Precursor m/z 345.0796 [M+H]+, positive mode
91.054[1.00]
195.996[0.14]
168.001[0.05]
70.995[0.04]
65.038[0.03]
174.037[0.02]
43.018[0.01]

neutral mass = 344.0728
candidate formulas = C13H19F3O3S2 (-1.3 ppm), C18H14ClFN2O2 (-1.3 ppm), C10H16Cl2F2N6O (-2.2 ppm), C12H14F5N2O2P (+3.0 ppm); 54 CHNOPSFCl formulas within 5 ppm
formula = C18H14ClFN2O2
fragments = 195.996 C9H4ClFNO+; 168.001 C8H4ClFN+; 91.054 C7H7+
diagnostic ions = 91.054 = benzyl/tropylium
rdbe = 12
smiles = Cc1onc(-c2c(F)cccc2Cl)c1C(=O)NCc1ccccc1
name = N-benzyl-3-(2-chloro-6-fluorophenyl)-5-methyl-1,2-oxazole-4-carboxamide
instrument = Orbitrap ID-X
collision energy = NCE 60%
